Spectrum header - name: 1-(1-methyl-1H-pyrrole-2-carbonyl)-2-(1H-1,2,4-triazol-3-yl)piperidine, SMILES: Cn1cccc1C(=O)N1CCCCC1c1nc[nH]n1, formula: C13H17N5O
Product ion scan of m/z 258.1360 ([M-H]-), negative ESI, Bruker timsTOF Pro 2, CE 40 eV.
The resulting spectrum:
80.0508 [9]
81.0338 [20]
107.0501 [37]
118.0408 [41]
122.0717 [6]
123.0570 [21]
132.0562 [6]
134.0725 [100]
177.0778 [3]
CCS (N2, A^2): 160.5
